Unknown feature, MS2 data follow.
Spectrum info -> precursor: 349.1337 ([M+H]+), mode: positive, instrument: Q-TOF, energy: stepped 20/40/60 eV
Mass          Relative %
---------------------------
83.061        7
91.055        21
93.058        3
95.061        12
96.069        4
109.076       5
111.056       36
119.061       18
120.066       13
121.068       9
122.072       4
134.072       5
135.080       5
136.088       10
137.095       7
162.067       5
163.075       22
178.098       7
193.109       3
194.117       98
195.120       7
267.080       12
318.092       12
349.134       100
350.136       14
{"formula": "C16H20N4O3S", "smiles": "Cc1cccc(S(=O)(=O)NC2CC(=O)N(C)C2c2ccnn2C)c1", "name": "3-methyl-N-[(2R,3R)-1-methyl-2-(1-methyl-1H-pyrazol-5-yl)-5-oxopyrrolidin-3-yl]benzene-1-sulfonamide"}
